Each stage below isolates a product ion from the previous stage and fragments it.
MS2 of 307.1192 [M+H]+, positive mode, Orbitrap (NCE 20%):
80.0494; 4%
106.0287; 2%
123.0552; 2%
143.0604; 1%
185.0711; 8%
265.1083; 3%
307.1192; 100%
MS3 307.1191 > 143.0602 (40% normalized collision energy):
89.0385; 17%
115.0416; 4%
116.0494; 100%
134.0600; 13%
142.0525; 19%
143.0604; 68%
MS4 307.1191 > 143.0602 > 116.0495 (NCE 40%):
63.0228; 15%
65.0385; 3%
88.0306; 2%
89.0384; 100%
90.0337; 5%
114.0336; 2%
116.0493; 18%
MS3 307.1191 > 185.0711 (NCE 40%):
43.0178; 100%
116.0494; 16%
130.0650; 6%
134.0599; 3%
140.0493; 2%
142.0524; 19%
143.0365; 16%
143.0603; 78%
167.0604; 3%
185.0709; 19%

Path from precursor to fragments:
C17H15N4O2+ -(C8H8N2O2)-> C9H7N2+ -(CHN)-> C8H6N+
C17H15N4O2+ -(C6H6N2O)-> C11H9N2O+
FORMULA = C17H14N4O2
SMILES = CC(=O)c1ccc2[nH]cc(C=NNC(=O)c3ccncc3)c2c1
